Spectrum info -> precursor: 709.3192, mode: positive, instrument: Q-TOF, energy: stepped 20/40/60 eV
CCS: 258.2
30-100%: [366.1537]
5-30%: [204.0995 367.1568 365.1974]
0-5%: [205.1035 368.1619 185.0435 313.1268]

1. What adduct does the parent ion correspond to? [2M+Na]+
2. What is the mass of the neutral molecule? 343.1644
3. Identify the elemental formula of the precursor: C34H42N10NaO6+
4. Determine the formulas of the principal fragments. 366.1537 C17H21N5NaO3+, 204.0995 C10H15NNaO2+
5. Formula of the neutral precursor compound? C17H21N5O3
6. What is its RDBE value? 10
7. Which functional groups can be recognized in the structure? alcohol; methoxy; nitrile; urea; benzene ring; pyrazole
8. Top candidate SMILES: C(=O)(Nc1ccn(CCC#N)n1)N(CCO)Cc1ccccc1OC
